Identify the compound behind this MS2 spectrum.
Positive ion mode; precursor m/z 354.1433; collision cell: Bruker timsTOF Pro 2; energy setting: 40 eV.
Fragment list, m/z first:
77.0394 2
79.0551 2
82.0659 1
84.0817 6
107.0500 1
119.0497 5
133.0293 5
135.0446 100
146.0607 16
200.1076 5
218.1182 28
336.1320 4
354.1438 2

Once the [M+H]+ adduct is accounted for, M = 354.1433 - 1.0073 = 353.1360 Da.
For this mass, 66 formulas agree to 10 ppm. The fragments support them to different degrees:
C17H18F3N3O2 +2.6 ppm, 100%
C15H15N9O2 +3.3 ppm, 100%
C19H19N3O4 -4.3 ppm, 100%
Coverage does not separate C17H18F3N3O2 from C15H15N9O2; the formula is C17H18F3N3O2 (+2.6 ppm, RDBE 9).
Annotated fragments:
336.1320 C17H17F3N3O+, loss of water (H2O)
218.1182 C13H16NO2+, loss of C4H3F3N2
135.0446 C8H7O2+, loss of C9H12F3N3
133.0293 C8H5O2+, loss of C9H14F3N3
84.0817 C5H10N+, loss of C12H9F3N2O2; tetrahydropyridinium (piperidine type)
Taken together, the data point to 2-({4-[3-(trifluoromethyl)-1H-pyrazol-1-yl]piperidin-1-yl}methyl)benzoic acid (C17H18F3N3O2; FC(F)(F)c1ccn(C2CCN(Cc3ccccc3C(=O)O)CC2)n1).
